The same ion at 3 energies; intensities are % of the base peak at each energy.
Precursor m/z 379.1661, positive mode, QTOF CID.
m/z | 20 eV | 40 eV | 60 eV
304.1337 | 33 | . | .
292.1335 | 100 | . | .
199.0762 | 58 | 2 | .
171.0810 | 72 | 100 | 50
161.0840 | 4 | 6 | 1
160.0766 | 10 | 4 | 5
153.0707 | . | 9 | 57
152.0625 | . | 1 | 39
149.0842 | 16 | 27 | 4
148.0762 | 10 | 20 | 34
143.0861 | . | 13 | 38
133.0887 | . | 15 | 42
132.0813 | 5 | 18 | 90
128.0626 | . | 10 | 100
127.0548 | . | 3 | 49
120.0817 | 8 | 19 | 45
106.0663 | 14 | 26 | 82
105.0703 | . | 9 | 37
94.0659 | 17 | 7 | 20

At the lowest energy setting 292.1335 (C19H18NO2+) is the base peak; at the highest, 128.0626 (C10H8+) is.
What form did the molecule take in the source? [M+H]+
Identify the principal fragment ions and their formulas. 304.1337 C20H18NO2+; 292.1335 C19H18NO2+; 199.0762 C13H11O2+; 171.0810 C12H11O+; 153.0707 C12H9+; 152.0625 C12H8+; 149.0842 C9H11NO+; 148.0762 C9H10NO+
Elemental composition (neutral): C22H22N2O4
Elucidated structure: COC(=O)NCc1ccc(NC(=O)C(C)Oc2cccc3ccccc23)cc1
